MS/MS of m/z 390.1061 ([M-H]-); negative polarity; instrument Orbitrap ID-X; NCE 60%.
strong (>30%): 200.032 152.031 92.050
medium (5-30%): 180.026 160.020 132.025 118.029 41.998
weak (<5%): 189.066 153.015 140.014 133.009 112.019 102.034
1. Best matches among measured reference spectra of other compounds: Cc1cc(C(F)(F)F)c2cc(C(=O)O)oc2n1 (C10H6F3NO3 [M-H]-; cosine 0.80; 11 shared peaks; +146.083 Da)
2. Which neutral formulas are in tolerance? C16H23ClFN3O3S (+0.3 ppm), C19H16F3N3O3 (-2.6 ppm), C10H24ClFN7O2PS (+2.9 ppm), C14H14FN9O4 (-4.9 ppm); 74 CHNOPSFCl formulas within 5 ppm
3. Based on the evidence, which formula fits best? C19H16F3N3O3
4. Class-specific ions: 41.998 = cyanate
5. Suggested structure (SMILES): CCNC(=O)c1ccc(NC(=O)c2cc3c(C(F)(F)F)cc(C)nc3o2)cc1
